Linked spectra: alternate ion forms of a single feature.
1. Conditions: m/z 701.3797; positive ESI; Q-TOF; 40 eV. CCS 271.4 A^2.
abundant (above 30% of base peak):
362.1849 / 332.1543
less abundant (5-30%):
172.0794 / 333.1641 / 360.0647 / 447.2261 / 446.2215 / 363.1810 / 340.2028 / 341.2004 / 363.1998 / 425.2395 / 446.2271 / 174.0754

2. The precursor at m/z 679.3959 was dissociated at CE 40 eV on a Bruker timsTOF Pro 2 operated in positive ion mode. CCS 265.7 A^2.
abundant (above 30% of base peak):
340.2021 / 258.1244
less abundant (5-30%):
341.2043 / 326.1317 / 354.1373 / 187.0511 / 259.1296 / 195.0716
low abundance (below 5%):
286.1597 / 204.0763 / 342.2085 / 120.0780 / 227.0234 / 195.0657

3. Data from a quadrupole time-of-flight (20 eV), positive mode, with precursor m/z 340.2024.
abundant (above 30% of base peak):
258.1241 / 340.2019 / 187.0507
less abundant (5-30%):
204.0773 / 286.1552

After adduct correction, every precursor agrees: 339.1952 from 701.3797 as [2M+Na]+; 339.1943 from 679.3959 as [2M+H]+; 339.1951 from 340.2024 as [M+H]+.
Question: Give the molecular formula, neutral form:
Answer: C20H25N3O2
Question: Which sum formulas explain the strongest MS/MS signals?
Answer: from the [2M+H]+ precursor, 340.2021 C20H26N3O2+; 258.1244 C14H16N3O2+; 204.0763 C10H10N3O2+; 187.0511 C10H7N2O2+
Question: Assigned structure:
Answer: Cc1nnc(-c2cccc(C(=O)N(CC3CC3)C3CCCCC3)c2)o1
